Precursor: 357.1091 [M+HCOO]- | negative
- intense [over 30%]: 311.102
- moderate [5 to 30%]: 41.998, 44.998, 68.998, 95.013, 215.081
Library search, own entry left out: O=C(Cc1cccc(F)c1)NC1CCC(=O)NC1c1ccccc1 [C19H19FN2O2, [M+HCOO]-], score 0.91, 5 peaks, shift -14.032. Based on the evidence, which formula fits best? C17H16N2O4. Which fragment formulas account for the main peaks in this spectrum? 311.102 C17H15N2O4-, 95.013 C5H3O2-, 41.998 CNO-. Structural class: Indoles. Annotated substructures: amide, methoxy, benzene ring, indole. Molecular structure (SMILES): COc1ccc2[nH]cc(CCNC(=O)c3cc(=O)cco3)c2c1. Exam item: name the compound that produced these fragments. Piromelatine. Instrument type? Orbitrap ID-X. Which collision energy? merged NCE 15/20/60.
